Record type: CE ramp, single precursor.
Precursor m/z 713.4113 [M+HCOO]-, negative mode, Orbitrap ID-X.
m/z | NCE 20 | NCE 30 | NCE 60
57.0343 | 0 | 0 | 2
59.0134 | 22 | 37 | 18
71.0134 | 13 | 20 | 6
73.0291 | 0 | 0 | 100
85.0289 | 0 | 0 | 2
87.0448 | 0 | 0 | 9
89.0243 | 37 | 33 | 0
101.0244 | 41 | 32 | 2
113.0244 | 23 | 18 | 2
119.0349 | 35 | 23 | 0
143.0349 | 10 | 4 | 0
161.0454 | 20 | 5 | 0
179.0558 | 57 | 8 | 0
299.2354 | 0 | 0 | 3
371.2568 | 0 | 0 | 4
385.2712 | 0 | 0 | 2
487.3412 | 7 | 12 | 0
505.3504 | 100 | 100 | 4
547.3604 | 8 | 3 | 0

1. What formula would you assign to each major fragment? 487.3412 C30H47O5-; 179.0558 C6H11O6-; 161.0454 C6H9O5-; 119.0349 C4H7O4-; 113.0244 C5H5O3-; 101.0244 C4H5O3-; 89.0243 C3H5O3-; 73.0291 C3H5O2-
2. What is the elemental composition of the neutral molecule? C36H60O11
3. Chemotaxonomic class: Terpene glycosides
4. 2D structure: C1CC(C(C)CCC(O)C(C)(C)O)C2(C)CCC34CC35C(O)CC(O)C(C)(C(=O)OC3OC(CO)C(O)C(O)C3O)C5CCC4C12C
